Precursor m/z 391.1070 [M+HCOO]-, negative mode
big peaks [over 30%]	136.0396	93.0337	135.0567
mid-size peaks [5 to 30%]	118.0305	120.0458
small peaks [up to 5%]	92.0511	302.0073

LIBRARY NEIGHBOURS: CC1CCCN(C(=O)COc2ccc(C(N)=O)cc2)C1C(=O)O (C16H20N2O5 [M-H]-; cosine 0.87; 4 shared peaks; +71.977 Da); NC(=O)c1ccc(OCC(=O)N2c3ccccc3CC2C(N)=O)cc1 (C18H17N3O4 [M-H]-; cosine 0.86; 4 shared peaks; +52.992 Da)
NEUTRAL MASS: 346.1084
FORMULA: C18H19ClN2O3
FRAGMENTS: 136.0396 C7H6NO2-, 120.0458 C7H6NO-, 118.0305 C7H4NO-, 93.0337 C6H5O-, 92.0511 C6H6N-
SMILES: c1cc(Cl)ccc1CCCNC(=O)COc1ccc(C(N)=O)cc1
INSTRUMENT: Bruker timsTOF Pro 2
COLLISION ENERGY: 60 eV
CCS: 189.0
